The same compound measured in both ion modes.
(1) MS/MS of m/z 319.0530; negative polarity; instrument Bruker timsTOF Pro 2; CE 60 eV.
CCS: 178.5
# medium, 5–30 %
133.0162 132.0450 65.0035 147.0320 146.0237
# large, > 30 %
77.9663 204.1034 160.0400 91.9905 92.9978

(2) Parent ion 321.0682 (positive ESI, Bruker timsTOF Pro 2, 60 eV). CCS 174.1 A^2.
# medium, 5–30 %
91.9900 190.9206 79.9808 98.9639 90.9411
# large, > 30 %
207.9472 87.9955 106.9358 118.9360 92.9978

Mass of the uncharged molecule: 320.0603 from 319.0530 as [M-H]-, 320.0609 from 321.0682 as [M+H]+.
{"formula": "C12H17ClN2O4S", "fragments": "from the [M+H]+ precursor, 207.9472 C5H3ClNO4S+, 190.9206 C5ClO4S+, 118.9360 C3ClOS+, 92.9978 C5HO2+, 79.9808 H2NO2S+", "smiles": "CCC1C(C)CCN1C(=O)c1cc(S(N)(=O)=O)c(Cl)o1"}
